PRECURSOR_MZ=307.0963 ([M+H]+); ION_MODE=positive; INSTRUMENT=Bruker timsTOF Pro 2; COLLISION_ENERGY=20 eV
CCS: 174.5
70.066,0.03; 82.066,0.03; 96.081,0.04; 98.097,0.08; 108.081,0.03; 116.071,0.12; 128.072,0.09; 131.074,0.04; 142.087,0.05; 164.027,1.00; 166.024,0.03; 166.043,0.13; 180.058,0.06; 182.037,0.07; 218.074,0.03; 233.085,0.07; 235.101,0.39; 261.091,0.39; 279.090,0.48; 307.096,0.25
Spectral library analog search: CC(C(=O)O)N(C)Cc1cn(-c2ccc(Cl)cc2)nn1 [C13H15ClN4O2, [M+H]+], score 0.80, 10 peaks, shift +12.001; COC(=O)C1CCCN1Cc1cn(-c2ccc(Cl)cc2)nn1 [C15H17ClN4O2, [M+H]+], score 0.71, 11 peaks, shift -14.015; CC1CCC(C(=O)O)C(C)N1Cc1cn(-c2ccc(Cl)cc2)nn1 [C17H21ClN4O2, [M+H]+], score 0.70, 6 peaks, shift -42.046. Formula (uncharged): C14H15ClN4O2. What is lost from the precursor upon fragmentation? CH2O2 (formic acid (or H2O + CO)) to 261.091. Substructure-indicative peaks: 70.066 = pyrrolinium (proline/pyrrolidine immonium). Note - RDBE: 9. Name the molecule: (2R)-1-{[1-(4-chlorophenyl)-1H-1,2,3-triazol-4-yl]methyl}pyrrolidine-2-carboxylic acid. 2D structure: O=C(O)C1CCCN1Cc1cn(-c2ccc(Cl)cc2)nn1.
